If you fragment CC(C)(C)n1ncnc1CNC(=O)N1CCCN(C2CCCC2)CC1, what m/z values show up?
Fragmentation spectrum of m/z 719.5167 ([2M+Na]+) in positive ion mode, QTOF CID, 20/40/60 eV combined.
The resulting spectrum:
strong (>30%): 371.252
medium (5-30%): 191.152 203.090
weak (<5%): 315.190
Collision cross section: 275.4
